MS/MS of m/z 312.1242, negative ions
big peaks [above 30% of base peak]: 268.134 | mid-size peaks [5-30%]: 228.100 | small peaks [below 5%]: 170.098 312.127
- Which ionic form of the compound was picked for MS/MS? [M+HCOO]-
- Exact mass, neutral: 267.1271
- Composition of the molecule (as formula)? C14H18FNO3
- Peak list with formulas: 268.134 C14H19FNO3-
- Identify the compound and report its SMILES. O=C(O)C1CCCN(CCOc2ccc(F)cc2)C1
- Instrument: Bruker timsTOF Pro 2
- Which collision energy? stepped 20/40/60 eV
- CCS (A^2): 201.5
